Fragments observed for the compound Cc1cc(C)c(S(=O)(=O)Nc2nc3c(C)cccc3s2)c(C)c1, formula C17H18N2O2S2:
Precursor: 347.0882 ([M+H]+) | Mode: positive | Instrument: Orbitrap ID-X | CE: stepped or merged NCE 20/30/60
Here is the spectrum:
Product m/z	Intensity	Annotation
347.0877	1.00	C17H19N2O2S2+
119.0853	0.96	C9H11+
164.0401	0.66	C8H8N2S+
147.0915	0.39
137.0959	0.34
91.0539	0.32
163.0324	0.14	C8H7N2S+
183.0473	0.10	C9H11O2S+
117.0696	0.10	C9H9+
105.0570	0.07
137.0292	0.07	C7H7NS+
226.9944	0.06	C8H7N2O2S2+
103.0539	0.04	C8H7+
136.0214	0.04	C7H6NS+
104.0618	0.03	C8H8+
79.0539	0.03
